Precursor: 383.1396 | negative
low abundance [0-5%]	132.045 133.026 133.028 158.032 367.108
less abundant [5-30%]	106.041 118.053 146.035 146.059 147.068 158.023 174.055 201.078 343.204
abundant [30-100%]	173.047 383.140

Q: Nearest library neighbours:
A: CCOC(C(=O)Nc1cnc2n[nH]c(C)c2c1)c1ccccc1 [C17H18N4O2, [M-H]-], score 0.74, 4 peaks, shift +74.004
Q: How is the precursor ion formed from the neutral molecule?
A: [M-H]-
Q: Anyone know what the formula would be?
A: C19H21ClN6O
Q: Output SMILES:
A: Cn1cc(-c2n[nH]cc2C(=O)N2CCCN(c3ccccc3Cl)CC2)cn1
Q: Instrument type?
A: Bruker timsTOF Pro 2
Q: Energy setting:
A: 40 eV
Q: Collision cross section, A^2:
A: 192.3
